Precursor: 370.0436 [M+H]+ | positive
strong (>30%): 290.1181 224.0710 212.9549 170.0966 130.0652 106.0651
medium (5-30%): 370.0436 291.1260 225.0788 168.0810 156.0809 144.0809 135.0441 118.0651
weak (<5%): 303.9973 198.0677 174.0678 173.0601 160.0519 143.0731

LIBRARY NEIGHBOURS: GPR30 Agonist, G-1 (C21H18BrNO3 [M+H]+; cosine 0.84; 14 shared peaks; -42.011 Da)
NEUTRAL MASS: 369.0364
FORMULA: C19H16BrNO2
FRAGMENTS: 224.0710 C14H10NO2+; 212.9549 C8H6BrO2+; 106.0651 C7H8N+
CLASS: Quinolines and derivatives / Hydroquinolines
SMILES: c1c2c(cc(Br)c1C1Nc3ccccc3C3C=CCC31)OCO2
INSTRUMENT: Orbitrap ID-X
COLLISION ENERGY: NCE 30
